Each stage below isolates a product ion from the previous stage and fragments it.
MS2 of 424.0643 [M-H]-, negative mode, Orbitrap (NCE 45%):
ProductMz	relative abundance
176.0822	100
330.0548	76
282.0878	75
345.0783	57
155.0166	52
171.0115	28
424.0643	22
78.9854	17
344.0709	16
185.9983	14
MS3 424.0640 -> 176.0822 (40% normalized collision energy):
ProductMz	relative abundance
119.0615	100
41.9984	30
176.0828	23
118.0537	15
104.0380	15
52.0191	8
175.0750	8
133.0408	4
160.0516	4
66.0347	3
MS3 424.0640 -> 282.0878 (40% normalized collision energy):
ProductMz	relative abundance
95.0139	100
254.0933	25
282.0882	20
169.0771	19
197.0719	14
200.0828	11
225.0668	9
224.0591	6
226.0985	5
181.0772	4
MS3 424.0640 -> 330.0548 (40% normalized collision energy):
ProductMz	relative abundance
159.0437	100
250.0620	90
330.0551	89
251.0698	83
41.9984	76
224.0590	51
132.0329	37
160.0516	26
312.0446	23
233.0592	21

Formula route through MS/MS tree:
C17H18N3O6S2- -(C8H8O5S2)-> C9H10N3O-
C17H18N3O6S2- -(C2H6O2S)-> C15H12N3O4S-
{"formula": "C17H19N3O6S2", "smiles": "COc1ccc(S(C)(=O)=O)cc1S(=O)(=O)Nc1ccc2c(c1)CN(C)C(=O)N2"}
